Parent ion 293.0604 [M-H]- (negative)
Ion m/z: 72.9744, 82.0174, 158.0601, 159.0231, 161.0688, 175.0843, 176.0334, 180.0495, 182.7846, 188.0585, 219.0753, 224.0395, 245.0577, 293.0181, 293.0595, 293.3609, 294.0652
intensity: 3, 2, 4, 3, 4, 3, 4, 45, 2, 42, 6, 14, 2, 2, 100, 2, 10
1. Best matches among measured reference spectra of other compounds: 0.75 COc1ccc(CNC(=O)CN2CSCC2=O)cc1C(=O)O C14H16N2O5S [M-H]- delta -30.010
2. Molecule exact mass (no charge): 294.0674
3. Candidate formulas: C13H14N2O4S (+0.8 ppm), C12H12FN4O2P (-1.7 ppm), C8H17F3N2O2S2 (-2.3 ppm), C14H15FN2S2 (+5.5 ppm), C13H15ClN4S (-9.9 ppm); 58 CHNOPSFCl formulas within 10 ppm
4. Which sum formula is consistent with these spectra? C13H14N2O4S
5. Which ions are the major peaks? 219.0753 C11H11N2O3-; 188.0585 C10H8N2O2-; 176.0334 C9H6NO3-; 158.0601 C10H8NO-
6. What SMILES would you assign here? C1(=O)CSCN1CC(=O)NCc1cccc(C(=O)O)c1
7. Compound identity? 3-{[2-(4-oxo-1,3-thiazolidin-3-yl)acetamido]methyl}benzoic acid
8. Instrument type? Bruker timsTOF Pro 2
9. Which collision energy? 20 eV
10. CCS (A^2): 187.5
